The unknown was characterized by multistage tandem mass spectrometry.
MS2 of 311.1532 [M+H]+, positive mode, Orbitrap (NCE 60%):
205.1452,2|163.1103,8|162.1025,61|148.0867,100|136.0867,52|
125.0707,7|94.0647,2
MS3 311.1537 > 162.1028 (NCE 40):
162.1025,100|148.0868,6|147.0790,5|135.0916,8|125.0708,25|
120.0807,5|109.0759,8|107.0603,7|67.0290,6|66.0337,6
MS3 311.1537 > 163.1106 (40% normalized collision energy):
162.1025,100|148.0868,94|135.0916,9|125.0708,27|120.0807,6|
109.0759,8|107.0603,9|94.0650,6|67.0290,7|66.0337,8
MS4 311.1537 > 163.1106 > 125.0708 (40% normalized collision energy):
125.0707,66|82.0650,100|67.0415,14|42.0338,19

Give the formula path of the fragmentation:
C14H23N4O2S+ -(C5H11NO2S)-> C9H12N3+
C14H23N4O2S+ -(C5H10NO2S)-> C9H13N3+
- Proposed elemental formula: C14H22N4O2S
- SMILES: Cc1cc(C)nc(N2CC(CN(C)S(=O)(=O)C3CC3)C2)n1
